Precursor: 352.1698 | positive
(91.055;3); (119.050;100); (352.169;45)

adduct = [M+H]+
formula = C17H25N3O3S
smiles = Cc1cccc(C(=O)N2CCN(S(=O)(=O)N3CCCCC3)CC2)c1
instrument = Bruker timsTOF Pro 2
collision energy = 20 eV
ccs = 183.4
